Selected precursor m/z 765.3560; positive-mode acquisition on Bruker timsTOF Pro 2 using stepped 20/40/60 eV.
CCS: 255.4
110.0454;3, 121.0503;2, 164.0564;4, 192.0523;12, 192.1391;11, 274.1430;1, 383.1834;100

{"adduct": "[2M+H]+", "formula": "C19H22N6O3", "fragments": "383.1834 C19H23N6O3+; 192.1391 C12H18NO+; 192.0523 C7H6N5O2+", "smiles": "COc1cccc(C2CCN(C(=O)CCc3nc(-c4nnc[nH]4)no3)CC2)c1"}
